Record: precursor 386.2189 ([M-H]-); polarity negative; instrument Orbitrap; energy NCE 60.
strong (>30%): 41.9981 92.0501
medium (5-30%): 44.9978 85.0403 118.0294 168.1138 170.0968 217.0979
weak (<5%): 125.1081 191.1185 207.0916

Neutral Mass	387.2270
Formula	C20H29N5O3
Fragments	118.0294 C7H4NO-; 92.0501 C6H6N-; 41.9981 CNO-
Diagnostic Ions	41.9981 = cyanate
Smiles	CC(C)(C)NC(=O)c1cccc(NC(=O)N2CCC(N3CCNC3=O)CC2)c1
